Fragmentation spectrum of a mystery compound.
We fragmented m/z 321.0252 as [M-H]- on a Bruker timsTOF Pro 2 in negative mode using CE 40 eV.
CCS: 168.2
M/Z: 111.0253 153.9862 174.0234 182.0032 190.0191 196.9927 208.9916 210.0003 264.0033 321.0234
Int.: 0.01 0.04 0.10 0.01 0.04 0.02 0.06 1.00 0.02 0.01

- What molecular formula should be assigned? C15H9ClF2N2O2
- Enter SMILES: C(Oc1ccc(F)cc1)c1nc2cc(F)c(Cl)cc2c(=O)[nH]1
